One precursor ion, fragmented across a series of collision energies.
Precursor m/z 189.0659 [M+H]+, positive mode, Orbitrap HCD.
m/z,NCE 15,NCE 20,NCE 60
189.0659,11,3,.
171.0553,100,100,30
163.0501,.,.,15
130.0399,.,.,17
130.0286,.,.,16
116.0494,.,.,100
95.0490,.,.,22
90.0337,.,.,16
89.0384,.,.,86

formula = C10H8N2O2
smiles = O=C(O)c1ccccc1-n1cccn1
name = 2-(1H-pyrazol-1-yl)benzoic acid
